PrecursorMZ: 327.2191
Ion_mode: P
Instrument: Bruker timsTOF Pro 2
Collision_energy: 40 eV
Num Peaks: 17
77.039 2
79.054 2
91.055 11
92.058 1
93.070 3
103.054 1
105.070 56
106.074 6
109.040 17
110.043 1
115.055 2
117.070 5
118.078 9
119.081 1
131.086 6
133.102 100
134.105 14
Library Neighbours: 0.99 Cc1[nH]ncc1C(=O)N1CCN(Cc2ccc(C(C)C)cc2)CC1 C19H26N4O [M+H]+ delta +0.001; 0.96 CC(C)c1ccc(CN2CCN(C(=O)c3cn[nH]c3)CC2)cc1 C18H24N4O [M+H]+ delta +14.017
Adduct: [M+H]+
Candidate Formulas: C18H31ClN2O (-2.0 ppm), C19H26N4O (+3.6 ppm), C11H30N6O3S (+5.6 ppm); 18 CHNOPSFCl formulas within 10 ppm
Formula: C19H26N4O
Diagnostic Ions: 91.055 = benzyl/tropylium
Smiles: CC(C)c1ccc(CN2CCN(C(=O)c3cnn(C)c3)CC2)cc1
